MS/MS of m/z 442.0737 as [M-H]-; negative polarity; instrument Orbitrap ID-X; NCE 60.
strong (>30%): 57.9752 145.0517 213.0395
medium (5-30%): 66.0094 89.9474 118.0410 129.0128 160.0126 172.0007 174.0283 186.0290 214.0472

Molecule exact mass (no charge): 443.0810. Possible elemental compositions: C16H16F3N7OS2 (0.0 ppm), C21H13N7O3S (+2.1 ppm), C12H20Cl2FN9O2S (-2.7 ppm); 149 CHNOPSFCl formulas within 5 ppm. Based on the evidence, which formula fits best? C16H16F3N7OS2. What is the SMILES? CCC(=O)N(c1nnc(Sc2nn3c(C(F)(F)F)nnc3c(C)c2C)s1)C1CC1.
